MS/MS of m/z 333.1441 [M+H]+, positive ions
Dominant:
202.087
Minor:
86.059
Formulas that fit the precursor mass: C17H20N2O5 (-1.2 ppm), C11H26Cl2N4O3 (-4.1 ppm), C11H18F2N8S (+7.5 ppm); 60 CHNOPSFCl formulas within 10 ppm. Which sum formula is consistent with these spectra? C17H20N2O5. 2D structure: O=C(O)C1COCCN1C(=O)c1ccc(CN2CCCC2=O)cc1. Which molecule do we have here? 4-{4-[(2-oxopyrrolidin-1-yl)methyl]benzoyl}morpholine-3-carboxylic acid. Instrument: Bruker timsTOF Pro 2. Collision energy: 20 eV. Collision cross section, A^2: 181.3.
